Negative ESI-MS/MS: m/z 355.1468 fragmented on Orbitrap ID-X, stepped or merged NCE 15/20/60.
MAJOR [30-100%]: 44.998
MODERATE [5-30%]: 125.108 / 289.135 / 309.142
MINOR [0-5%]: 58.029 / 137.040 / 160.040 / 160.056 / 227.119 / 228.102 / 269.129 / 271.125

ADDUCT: [M+HCOO]-
FORMULA: C16H20F2N2O2
PRECURSOR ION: C17H21F2N2O4-
SMILES: CC(=O)NC(CC(=O)NC1CCCC1)c1c(F)cccc1F
